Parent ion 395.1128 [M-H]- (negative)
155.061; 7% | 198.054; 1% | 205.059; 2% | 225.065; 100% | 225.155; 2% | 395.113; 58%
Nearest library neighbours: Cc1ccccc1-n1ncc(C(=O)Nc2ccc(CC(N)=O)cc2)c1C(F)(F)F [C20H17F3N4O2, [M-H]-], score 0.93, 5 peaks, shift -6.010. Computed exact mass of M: 396.1198. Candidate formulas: C21H15F3N4O (+0.7 ppm), C14H24F4O6S (-7.3 ppm), C20H23ClF2N2S (-9.5 ppm); 171 CHNOPSFCl formulas within 10 ppm. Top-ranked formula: C21H15F3N4O. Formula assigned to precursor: C21H14F3N4O-. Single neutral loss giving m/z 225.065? C10H6N2O. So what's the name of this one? 1-(2-methylphenyl)-N-(quinolin-6-yl)-5-(trifluoromethyl)-1H-pyrazole-4-carboxamide. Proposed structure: Cc1ccccc1-n1ncc(C(=O)Nc2ccc3ncccc3c2)c1C(F)(F)F. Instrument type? Bruker timsTOF Pro 2. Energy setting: 20 eV. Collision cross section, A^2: 194.7.
